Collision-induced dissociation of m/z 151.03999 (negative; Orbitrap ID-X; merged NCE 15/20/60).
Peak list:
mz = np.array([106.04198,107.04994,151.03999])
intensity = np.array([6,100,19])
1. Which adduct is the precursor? [M-H]-
2. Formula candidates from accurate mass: C8H8O3 (-0.5 ppm), C6H10F2S (+0.9 ppm)
3. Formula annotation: C8H8O3
4. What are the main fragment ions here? 107.04994 C7H7O-; 106.04198 C7H6O-
